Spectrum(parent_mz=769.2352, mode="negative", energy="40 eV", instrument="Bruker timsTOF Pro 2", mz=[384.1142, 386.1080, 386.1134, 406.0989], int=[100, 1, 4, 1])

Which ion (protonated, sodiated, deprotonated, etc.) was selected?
[2M-H]-
Formula:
C18H19N5O3S
